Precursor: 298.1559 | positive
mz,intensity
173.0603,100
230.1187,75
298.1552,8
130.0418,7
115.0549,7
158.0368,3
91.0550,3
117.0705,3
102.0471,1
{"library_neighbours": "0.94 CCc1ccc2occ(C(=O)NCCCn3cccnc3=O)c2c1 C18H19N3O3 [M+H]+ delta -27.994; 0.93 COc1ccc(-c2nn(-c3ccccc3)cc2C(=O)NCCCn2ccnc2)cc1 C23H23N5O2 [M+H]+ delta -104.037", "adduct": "[M+H]+", "formula": "C17H19N3O2", "precursor_ion": "C17H20N3O2+", "fragments": "230.1187 C14H16NO2+; 173.0603 C11H9O2+; 115.0549 C9H7+", "diagnostic_ions": "91.0550 = benzyl/tropylium", "smiles": "CCc1ccc2occ(C(=O)NCCCn3ccnc3)c2c1", "instrument": "Bruker timsTOF Pro 2", "collision_energy": "stepped 20/40/60 eV", "ccs": "177.7"}
